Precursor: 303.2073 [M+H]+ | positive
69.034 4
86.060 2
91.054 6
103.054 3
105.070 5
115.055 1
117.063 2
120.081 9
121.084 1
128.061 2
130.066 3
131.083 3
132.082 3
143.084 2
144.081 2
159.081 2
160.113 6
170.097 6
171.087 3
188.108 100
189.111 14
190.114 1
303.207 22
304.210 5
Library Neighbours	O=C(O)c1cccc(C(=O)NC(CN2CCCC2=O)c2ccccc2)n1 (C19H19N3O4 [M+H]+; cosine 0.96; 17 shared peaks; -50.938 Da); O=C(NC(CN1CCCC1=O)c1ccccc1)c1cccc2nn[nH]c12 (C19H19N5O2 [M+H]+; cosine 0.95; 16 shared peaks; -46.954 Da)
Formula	C18H26N2O2
Precursor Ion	C18H27N2O2+
Fragments	188.108 C12H14NO+; 170.097 C12H12N+; 120.081 C8H10N+
Rdbe	7
Groups	lactam; secondary amine; benzene ring
Smiles	C1(=O)CCCN1CC(NCC1CCCCO1)c1ccccc1
Instrument	Bruker timsTOF Pro 2
Collision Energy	20/40/60 eV combined
Ccs	174.2
